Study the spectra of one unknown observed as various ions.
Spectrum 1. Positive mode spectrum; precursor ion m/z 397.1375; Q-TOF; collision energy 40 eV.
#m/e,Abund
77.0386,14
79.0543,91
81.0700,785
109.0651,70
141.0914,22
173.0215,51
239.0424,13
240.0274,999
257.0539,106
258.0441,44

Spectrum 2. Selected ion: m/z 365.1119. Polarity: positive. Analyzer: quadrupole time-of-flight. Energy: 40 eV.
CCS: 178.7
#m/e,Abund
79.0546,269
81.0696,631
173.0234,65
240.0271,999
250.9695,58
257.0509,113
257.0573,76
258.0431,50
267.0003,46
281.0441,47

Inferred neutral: 396.1302 from 397.1375 as [M+H]+; 396.1308 from 365.1119 as [M+H-CH3OH]+
{"formula": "C19H19F3N2O4", "fragments": "from the [M+H-CH3OH]+ precursor, 240.0271 C11H5F3NO2+; 81.0696 C6H9+; 79.0546 C6H7+", "smiles": "COC(=O)C1CCC(NC(=O)c2cc(-c3ccccc3C(F)(F)F)on2)CC1"}
